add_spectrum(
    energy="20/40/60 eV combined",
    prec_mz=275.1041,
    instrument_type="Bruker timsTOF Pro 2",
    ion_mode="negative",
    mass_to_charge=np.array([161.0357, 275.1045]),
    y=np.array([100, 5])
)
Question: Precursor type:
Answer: [M-H]-
Question: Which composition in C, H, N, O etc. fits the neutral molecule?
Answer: C14H16N2O4
Question: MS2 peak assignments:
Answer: 161.0357 C8H5N2O2-
Question: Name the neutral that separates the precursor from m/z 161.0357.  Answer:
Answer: C6H10O2
Question: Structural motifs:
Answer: ester, benzene ring, pyrimidine
Question: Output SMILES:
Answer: CC(C)OC(=O)CCn1c(=O)[nH]c2ccccc2c1=O
Question: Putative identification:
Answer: propan-2-yl 3-(2,4-dioxo-1,2,3,4-tetrahydroquinazolin-3-yl)propanoate
